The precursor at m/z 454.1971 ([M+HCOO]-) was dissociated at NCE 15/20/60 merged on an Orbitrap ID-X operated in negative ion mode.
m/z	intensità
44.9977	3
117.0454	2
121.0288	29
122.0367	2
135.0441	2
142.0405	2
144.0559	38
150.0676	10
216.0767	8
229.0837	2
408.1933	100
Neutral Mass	409.2002
Candidate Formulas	C15H28F5N3O4 (-2.7 ppm), C23H27N3O4 (-3.1 ppm), C17H32ClF4NO3 (-4.4 ppm), C16H27N9O2S (-4.8 ppm); 45 CHNOPSFCl formulas within 5 ppm
Formula	C23H27N3O4
Fragments	408.1933 C23H26N3O4-; 216.0767 C11H10N3O2-; 144.0559 C8H6N3-
Rdbe	12
Smiles	c12ccccc1c(NCCc1ccc(OCC)c(OCC)c1)nc(C(=O)OCC)n2
